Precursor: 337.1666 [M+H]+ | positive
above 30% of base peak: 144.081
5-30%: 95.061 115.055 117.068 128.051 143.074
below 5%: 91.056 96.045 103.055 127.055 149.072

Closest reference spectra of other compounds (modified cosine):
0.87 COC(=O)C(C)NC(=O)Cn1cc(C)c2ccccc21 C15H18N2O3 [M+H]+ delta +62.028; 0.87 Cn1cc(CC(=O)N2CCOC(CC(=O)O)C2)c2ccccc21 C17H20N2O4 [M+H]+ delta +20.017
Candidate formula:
C19H20N4O2
What's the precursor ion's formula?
C19H21N4O2+
Give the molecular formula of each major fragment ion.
144.081 C10H10N+; 143.074 C10H9N+; 128.051 C9H6N+; 115.055 C9H7+; 95.061 C5H7N2+
Top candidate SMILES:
Cc1cn(CC(=O)NCCC(=O)Nc2cccnc2)c2ccccc12
Instrument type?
Bruker timsTOF Pro 2
Collision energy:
60 eV
CCS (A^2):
170.5
